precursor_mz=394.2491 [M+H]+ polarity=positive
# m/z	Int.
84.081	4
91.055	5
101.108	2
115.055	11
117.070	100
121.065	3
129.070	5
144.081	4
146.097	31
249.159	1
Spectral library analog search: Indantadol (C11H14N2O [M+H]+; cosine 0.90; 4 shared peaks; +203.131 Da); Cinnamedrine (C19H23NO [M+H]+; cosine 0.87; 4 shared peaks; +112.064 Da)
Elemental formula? C24H31N3O2
Which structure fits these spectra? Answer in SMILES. COc1ccccc1CC(=O)N1CCC(NCc2cccc3c2CCNC3)CC1
MS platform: Bruker timsTOF Pro 2
CE: 40 eV
CCS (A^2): 185.3
